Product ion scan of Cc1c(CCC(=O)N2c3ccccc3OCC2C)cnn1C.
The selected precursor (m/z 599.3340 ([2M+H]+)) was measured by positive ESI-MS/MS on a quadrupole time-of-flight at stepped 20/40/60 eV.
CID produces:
MZ: [109.076, 150.091, 151.087, 300.171]
intensity: [358, 21, 97, 1000]
